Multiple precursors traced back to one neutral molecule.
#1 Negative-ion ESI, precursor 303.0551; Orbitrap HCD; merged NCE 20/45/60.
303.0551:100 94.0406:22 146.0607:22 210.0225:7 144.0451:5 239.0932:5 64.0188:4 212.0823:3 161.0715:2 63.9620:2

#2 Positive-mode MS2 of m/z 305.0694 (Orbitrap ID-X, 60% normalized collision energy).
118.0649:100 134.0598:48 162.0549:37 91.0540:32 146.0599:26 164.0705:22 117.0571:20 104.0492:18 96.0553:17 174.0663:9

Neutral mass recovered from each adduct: 304.0624 from 303.0551 as [M-H]-, 304.0621 from 305.0694 as [M+H]+.
formula	C13H12N4O3S
fragments	from the [M-H]- precursor, 210.0225 C9H8NO3S-, 146.0607 C9H8NO-, 94.0406 C4H4N3-, 64.0188 C4H2N-
smiles	O=C1CCc2cc(S(=O)(=O)Nc3cccnn3)ccc2N1
